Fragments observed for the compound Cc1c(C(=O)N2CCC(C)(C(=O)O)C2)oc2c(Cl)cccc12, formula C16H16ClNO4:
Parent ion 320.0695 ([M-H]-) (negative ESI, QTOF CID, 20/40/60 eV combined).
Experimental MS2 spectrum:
137.0160 176 C8H6Cl-
165.0111 910 C9H6ClO-
276.0795 357 C15H15ClNO2-
320.0693 999 C16H15ClNO4-
